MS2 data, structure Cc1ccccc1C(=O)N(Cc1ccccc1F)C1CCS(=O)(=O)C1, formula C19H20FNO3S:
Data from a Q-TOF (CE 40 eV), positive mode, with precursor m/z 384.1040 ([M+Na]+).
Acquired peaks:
```
118.0649, 28 C8H8N+
119.0493, 16 C8H7O+
120.0533, 15
129.0689, 9
134.0550, 24
140.9985, 45
147.1060, 15
176.1071, 100 C11H14NO+
212.0895, 7
231.0662, 7
282.1355, 15
307.1101, 16
```
